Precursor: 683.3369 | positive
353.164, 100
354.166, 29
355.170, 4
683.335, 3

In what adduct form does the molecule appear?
[2M+Na]+
So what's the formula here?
C22H22N2O
Instrument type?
Bruker timsTOF Pro 2
CE:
20 eV
Collision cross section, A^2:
276.3
